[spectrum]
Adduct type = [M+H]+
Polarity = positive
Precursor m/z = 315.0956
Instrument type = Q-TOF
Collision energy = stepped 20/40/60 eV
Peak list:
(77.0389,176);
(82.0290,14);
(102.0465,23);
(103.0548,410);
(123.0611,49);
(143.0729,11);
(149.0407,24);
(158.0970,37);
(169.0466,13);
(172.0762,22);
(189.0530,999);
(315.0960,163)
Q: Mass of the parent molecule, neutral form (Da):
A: 314.0878
Q: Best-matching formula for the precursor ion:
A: C14H14F3N2O3+
Q: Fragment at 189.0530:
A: C9H8F3O+
Q: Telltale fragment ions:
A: 77.0389 = phenyl
Q: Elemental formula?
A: C14H13F3N2O3
Q: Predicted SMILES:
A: Cc1cc(C(=O)NCCc2ccc(OC(F)(F)F)cc2)on1
